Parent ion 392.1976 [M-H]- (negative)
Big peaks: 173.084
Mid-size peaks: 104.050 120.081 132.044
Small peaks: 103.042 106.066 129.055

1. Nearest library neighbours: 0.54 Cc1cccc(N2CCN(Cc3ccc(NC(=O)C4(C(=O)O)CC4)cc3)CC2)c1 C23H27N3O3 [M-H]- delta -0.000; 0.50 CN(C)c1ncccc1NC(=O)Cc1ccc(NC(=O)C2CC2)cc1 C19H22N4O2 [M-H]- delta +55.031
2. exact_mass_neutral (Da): 393.2052
3. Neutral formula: C23H27N3O3
4. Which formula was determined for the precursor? C23H26N3O3-
5. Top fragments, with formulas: 173.084 C11H11NO-, 132.044 C8H6NO-, 120.081 C8H10N-
6. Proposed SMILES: Cc1cccc(N2CCN(Cc3ccc(NC(=O)C4CC4C(=O)O)cc3)CC2)c1
7. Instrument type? Bruker timsTOF Pro 2
8. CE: 60 eV
9. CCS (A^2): 226.6
